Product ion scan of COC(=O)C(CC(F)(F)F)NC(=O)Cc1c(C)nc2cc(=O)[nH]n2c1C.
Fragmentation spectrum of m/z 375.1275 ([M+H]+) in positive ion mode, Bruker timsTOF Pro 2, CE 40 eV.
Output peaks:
124.052:2 148.088:5 149.096:4 176.083:100 204.077:16 255.086:2 315.107:9 375.128:15
